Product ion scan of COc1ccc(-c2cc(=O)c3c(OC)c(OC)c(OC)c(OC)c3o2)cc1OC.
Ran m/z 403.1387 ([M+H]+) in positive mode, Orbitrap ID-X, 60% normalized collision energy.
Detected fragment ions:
strong (>30%): 165.0549 183.0291 211.0242 373.0921
medium (5-30%): 163.0756 229.0348 301.0714 330.0736
